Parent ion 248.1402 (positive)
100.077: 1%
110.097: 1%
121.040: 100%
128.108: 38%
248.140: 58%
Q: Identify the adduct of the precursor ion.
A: [M+H]+
Q: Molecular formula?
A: C13H17N3O2
Q: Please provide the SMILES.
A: O=C(Nc1cccnc1)N1CCOCC2(CC2)C1
Q: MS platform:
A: Bruker timsTOF Pro 2
Q: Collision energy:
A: 20 eV
Q: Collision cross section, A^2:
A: 160.8
